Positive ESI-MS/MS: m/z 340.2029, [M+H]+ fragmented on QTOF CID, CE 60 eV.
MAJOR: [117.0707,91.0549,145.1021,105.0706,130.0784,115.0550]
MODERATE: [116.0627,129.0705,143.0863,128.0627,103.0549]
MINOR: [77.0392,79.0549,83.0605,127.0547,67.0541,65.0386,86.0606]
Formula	C20H25N3O2
Precursor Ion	C20H26N3O2+
Fragments	145.1021 C11H13+; 130.0784 C10H10+; 117.0707 C9H9+; 105.0706 C8H9+; 91.0549 C7H7+
Smiles	O=C(CCCc1nc(C2CC2)no1)NC1CCCCc2ccccc21
